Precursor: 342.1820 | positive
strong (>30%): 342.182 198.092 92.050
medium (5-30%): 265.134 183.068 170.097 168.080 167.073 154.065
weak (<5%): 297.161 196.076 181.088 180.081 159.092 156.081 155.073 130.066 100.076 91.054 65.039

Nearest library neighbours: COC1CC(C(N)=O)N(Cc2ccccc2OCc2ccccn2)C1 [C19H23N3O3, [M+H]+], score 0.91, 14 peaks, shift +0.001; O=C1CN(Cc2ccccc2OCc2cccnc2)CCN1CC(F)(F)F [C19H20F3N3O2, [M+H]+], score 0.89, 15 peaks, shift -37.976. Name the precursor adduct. [M+H]+. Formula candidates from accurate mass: C19H23N3O3 (+2.3 ppm), C9H24FN9O2S (-3.1 ppm), C13H24N7O2P (+5.3 ppm); 41 CHNOPSFCl formulas within 10 ppm. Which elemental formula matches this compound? C19H23N3O3. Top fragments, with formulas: 265.134 C17H17N2O+; 198.092 C13H12NO+; 183.068 C12H9NO+; 170.097 C12H12N+; 168.080 C12H10N+; 167.073 C12H9N+; 154.065 C11H8N+; 92.050 C6H6N+. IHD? 10. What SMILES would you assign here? C1(OC)CC(C(N)=O)N(Cc2ccccc2OCc2cccnc2)C1. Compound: (2S,4S)-4-methoxy-1-({2-[(pyridin-3-yl)methoxy]phenyl}methyl)pyrrolidine-2-carboxamide. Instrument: Bruker timsTOF Pro 2. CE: stepped 20/40/60 eV. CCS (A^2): 174.7.
